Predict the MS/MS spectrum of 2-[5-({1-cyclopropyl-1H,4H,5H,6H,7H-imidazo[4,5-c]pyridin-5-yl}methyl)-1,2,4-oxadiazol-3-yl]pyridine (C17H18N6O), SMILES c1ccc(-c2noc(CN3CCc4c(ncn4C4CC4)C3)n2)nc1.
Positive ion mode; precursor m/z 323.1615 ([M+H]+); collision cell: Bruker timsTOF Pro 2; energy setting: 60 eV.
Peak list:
(135.0922,100) "C8H11N2+" / (94.0531,19) "C5H6N2+" / (147.0924,9) "C9H11N2+" / (176.1183,9) "C10H14N3+" / (93.0579,6) "C6H7N+" / (91.0548,5)
